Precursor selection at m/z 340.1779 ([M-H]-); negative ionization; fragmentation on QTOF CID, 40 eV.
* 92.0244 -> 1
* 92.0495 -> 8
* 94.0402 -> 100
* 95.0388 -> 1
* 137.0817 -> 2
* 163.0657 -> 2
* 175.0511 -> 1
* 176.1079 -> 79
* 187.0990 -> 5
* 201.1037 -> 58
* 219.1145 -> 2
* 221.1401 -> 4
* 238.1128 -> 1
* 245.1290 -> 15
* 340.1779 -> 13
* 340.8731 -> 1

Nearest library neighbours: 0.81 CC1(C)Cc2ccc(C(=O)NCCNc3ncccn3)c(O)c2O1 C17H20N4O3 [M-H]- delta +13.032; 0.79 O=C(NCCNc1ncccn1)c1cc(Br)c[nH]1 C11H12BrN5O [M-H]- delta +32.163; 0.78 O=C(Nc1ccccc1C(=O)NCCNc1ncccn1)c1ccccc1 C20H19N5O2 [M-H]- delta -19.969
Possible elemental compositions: C18H23N5O2 (0.0 ppm), C15H27ClF3N3 (+1.8 ppm), C12H25F2N5O4 (-6.7 ppm), C10H24FN7O5 (+8.4 ppm); 29 CHNOPSFCl formulas within 10 ppm
Molecular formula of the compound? C18H23N5O2
Determine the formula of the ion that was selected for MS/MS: C18H22N5O2-
Key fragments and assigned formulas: 201.1037 C12H13N2O-, 176.1079 C11H14NO-, 94.0402 C4H4N3-
Write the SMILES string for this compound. CC(C)(C)C(=O)Nc1ccccc1C(=O)NCCNc1ncccn1
